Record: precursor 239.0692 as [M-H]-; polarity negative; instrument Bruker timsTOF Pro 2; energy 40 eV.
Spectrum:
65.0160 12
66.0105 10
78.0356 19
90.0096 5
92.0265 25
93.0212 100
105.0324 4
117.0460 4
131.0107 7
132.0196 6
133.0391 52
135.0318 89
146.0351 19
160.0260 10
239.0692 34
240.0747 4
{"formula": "C11H8N6O", "smiles": "O=C(Nc1ccnc2ncnn12)c1cccnc1"}
